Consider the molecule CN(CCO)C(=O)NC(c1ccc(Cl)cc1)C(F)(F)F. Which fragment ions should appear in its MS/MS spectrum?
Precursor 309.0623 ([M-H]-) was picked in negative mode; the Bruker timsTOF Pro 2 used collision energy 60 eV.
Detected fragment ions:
                 mass    Relative intensity
              68.9957                   100
             111.0022                    18
             130.0294                    17
             150.0169                     3
             178.0099                    13
             178.0141                    10
             194.9903                    18
             205.0181                    12
             213.9808                     8
             213.9894                    16
CCS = 173.9
